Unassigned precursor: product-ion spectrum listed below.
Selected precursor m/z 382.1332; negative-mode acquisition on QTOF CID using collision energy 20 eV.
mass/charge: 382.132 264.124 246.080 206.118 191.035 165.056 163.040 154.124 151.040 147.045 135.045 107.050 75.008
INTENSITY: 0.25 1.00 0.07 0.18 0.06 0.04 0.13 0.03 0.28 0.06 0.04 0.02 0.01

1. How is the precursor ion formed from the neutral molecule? [M-H]-
2. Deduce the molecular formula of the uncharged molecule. C18H25NO6S
3. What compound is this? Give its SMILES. Cc1ccc(O)c(C(=O)OCC(=O)N(CC(C)C)C2CCS(=O)(=O)C2)c1
4. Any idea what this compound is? [(1,1-dioxo-1lambda6-thiolan-3-yl)(2-methylpropyl)carbamoyl]methyl 2-hydroxy-5-methylbenzoate
